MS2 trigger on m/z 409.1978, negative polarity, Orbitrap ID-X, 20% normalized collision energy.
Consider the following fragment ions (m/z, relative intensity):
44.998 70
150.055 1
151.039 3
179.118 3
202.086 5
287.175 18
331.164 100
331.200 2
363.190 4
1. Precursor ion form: [M+HCOO]-
2. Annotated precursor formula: C20H29N2O7-
3. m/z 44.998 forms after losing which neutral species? C19H28N2O5
4. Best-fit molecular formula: C19H28N2O5
5. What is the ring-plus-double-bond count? 7
6. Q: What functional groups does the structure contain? ester; amide; methoxy; benzene ring
7. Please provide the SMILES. COC(=O)C(CC(C)C)NC(=O)CCCNC(=O)c1ccc(OC)cc1
